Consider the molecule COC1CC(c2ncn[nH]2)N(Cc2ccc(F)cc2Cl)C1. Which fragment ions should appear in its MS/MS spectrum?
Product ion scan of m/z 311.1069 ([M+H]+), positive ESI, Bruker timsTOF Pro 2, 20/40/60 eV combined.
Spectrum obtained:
|Product m/z|Abundance %|Ion|
|:---|:---|:---|
|143.007|100.0|C7H5ClF+|
|311.107|48.3|C14H17ClFN4O+|
|242.075|23.7|C12H14ClFNO+|
|107.030|6.2|C7H4F+|
|108.038|3.5|C7H5F+|
|135.068|3.3||
|210.049|2.9|C11H10ClFN+|
|167.094|2.8|C7H11N4O+|
|279.082|2.8|C13H13ClFN4+|
|116.991|2.1||
|212.040|2.0||
CCS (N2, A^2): 163.8
